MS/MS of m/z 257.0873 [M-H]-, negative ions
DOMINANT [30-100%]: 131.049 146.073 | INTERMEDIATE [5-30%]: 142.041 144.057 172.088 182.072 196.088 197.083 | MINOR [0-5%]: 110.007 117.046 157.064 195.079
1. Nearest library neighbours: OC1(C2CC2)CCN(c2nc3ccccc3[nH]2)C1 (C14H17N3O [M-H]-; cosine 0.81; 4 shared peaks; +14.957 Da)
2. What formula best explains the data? C13H14N4S
3. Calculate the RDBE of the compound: 9
4. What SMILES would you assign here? Cc1ncsc1CN(C)c1nc2ccccc2[nH]1
5. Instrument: Bruker timsTOF Pro 2
6. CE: 40 eV
7. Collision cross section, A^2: 160.2
